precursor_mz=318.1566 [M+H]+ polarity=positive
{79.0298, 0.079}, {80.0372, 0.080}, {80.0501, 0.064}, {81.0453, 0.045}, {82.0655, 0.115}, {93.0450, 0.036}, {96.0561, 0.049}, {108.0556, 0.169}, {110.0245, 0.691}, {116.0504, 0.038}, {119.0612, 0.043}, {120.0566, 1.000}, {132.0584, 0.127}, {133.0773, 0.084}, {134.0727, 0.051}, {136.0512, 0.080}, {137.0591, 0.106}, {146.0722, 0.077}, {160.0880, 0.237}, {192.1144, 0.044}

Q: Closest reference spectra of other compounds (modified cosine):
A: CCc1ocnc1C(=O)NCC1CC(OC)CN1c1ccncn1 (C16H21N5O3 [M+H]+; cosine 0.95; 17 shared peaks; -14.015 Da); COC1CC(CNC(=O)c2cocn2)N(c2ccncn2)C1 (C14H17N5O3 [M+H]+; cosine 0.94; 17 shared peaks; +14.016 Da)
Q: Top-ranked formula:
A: C15H19N5O3
Q: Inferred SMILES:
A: COC1CC(CNC(=O)c2ncoc2C)N(c2ccncn2)C1
Q: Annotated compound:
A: N-{[(2R,4R)-4-methoxy-1-(pyrimidin-4-yl)pyrrolidin-2-yl]methyl}-5-methyl-1,3-oxazole-4-carboxamide
Q: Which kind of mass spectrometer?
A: Bruker timsTOF Pro 2
Q: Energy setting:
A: 60 eV
Q: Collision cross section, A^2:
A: 169.2
